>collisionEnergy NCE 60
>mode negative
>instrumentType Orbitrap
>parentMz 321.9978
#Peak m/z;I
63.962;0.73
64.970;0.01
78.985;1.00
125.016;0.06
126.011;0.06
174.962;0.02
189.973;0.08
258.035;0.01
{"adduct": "[M-H]-", "formula": "C11H14ClNO4S2", "smiles": "CC1(NS(=O)(=O)c2ccc(Cl)cc2)CCS(=O)(=O)C1"}
